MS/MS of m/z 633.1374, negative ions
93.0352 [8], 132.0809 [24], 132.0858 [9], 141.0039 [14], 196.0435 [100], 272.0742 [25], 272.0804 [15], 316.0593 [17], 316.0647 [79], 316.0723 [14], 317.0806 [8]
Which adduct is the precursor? [2M-H]-. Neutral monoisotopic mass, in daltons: 317.0722. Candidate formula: C16H15NO4S. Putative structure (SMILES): C=CCN(c1ccccc1)S(=O)(=O)c1cccc(C(=O)O)c1. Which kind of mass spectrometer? Bruker timsTOF Pro 2. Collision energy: 40 eV. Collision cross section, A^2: 236.6.
